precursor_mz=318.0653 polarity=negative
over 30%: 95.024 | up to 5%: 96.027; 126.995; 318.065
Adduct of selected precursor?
[M-H]-
What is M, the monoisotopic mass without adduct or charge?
319.0724
Formulas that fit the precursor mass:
C15H14ClN3O3 (+0.7 ppm), C9H15ClN7O2P (+3.9 ppm), C13H18FNO3S2 (+4.3 ppm), C8H16F3N5OS2 (-7.1 ppm), C11H18N3O4PS (-9.4 ppm); 67 CHNOPSFCl formulas within 10 ppm
Molecular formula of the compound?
C15H14ClN3O3
Structural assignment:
O=C(NC1CCCOc2cc(Cl)ccc21)c1ccc(=O)[nH]n1
Instrument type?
Bruker timsTOF Pro 2
Which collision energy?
40 eV
CCS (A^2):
180.7
